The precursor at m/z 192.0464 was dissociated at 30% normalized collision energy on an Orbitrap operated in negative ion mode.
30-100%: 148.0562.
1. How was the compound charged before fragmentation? [M-H]-
2. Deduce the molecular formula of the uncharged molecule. C10H8FNO2
3. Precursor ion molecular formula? C10H7FNO2-
4. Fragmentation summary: 148.0562 C9H7FN-
5. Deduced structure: Cc1cc(F)cc2[nH]c(C(=O)O)cc12
6. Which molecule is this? 6-fluoro-4-methyl-1H-indole-2-carboxylic acid
